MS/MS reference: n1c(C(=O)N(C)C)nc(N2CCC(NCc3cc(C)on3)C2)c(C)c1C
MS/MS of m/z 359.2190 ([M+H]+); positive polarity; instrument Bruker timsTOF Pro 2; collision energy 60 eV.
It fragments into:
strong (>30%): 134.0730 162.0912 175.0987
medium (5-30%): 93.0462 105.0456 119.0612 120.0664 121.0768 122.0731 133.0771 146.0719 147.0824 148.0874 157.0766 174.1023 207.1246
Ion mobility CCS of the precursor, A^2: 184.9
